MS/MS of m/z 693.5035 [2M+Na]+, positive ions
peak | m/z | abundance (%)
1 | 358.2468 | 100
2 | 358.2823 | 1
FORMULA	C19H33N3O2
PRECURSOR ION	C38H66N6NaO4+
INSTRUMENT	Bruker timsTOF Pro 2
COLLISION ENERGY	60 eV
CCS	263.3
